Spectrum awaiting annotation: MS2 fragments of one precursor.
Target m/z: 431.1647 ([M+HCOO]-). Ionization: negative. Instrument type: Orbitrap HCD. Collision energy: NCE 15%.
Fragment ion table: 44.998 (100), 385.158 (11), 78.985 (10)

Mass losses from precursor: CH2O2 (formic acid from the adduct) to 385.158
MolecularFormula: C21H26N2O3S
Compound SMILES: CS(=O)(=O)N(CC(=O)NC1CCCCC1)c1ccc2c3c(cccc13)CC2
Which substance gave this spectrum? N-cyclohexyl-2-[1,2-dihydro-5-acenaphthylenyl(methylsulfonyl)amino]acetamide
